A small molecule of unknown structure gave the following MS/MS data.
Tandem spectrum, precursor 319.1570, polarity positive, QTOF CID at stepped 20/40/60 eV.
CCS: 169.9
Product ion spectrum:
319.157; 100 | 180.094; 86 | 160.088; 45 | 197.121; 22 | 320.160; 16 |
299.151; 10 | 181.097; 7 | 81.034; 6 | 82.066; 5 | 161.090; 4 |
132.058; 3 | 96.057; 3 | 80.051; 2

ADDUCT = [M+H]+
NEUTRAL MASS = 318.1492
PRECURSOR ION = C16H20FN4O2+
FRAGMENTS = 299.151 C16H19N4O2+; 197.121 C9H14FN4+; 180.094 C9H11FN3+; 82.066 C5H8N+
NEUTRAL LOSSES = FH (hydrogen fluoride) to 299.151
FORMULA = C16H19FN4O2
RDBE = 9
GROUPS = amide, aniline nitrogen, pyrrolidine, furan
SMILES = C(CC(=O)NCC1CC(F)CN1c1cccnn1)c1ccco1
NAME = N-{[(2S,4S)-4-fluoro-1-(pyridazin-3-yl)pyrrolidin-2-yl]methyl}-3-(furan-2-yl)propanamide
